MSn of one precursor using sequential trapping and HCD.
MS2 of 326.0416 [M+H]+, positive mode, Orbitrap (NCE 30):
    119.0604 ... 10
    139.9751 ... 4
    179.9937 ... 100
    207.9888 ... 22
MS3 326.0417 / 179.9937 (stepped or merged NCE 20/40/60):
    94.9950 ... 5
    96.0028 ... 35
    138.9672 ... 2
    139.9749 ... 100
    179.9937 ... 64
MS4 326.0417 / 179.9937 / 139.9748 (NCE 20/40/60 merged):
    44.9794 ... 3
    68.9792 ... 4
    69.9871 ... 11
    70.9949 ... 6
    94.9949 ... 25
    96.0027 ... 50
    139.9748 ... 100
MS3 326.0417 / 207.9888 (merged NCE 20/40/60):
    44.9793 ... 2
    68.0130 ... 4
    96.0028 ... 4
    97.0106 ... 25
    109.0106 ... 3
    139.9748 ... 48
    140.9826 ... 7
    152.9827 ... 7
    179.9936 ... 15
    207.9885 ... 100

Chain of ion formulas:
C16H12N3OS2+, minus C8H6N2O gives C8H6NS2+, minus C2H2N gives C6H4S2+
{"formula": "C16H11N3OS2", "smiles": "c1ccc(-c2noc(Cc3nc(-c4cccs4)cs3)n2)cc1"}
